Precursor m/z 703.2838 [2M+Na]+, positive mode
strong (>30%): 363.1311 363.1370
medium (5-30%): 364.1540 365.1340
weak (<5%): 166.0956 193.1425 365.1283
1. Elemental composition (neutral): C16H24N2O4S
2. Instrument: Bruker timsTOF Pro 2
3. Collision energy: 20 eV
4. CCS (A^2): 245.8
